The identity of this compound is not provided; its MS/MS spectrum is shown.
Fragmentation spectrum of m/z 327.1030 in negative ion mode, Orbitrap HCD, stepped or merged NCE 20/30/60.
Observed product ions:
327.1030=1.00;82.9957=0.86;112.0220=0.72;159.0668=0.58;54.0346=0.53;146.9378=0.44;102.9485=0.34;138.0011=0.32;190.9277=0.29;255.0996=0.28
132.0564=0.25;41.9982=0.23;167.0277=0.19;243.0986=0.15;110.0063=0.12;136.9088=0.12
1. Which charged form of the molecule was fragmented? [M-H]-
2. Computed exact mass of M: 328.1106
3. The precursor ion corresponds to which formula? C15H15N6OS-
4. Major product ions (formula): 159.0668 C8H7N4-; 112.0220 C5H6NS-; 82.9957 C4H3S-
5. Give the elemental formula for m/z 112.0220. C5H6NS-
6. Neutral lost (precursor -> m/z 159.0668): C7H8N2OS
7. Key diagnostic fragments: 41.9982 = cyanate
8. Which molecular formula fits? C15H16N6OS
9. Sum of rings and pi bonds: 11
10. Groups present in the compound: urea, thiophene, pyrazole
11. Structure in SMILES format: C(NC(=O)NCc1cccs1)c1cc(-c2cnccn2)nn1C
